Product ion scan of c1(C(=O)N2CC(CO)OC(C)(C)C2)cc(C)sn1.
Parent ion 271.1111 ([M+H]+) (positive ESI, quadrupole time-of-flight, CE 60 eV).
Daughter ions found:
69.975 (13), 70.996 (32), 80.050 (2, C5H6N+), 82.065 (3, C5H8N+), 84.081 (8, C5H10N+), 94.066 (3, C6H8N+), 98.006 (100, C4H4NS+), 125.018 (3, C5H5N2S+), 126.001 (44, C5H4NOS+)
CCS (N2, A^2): 159.6
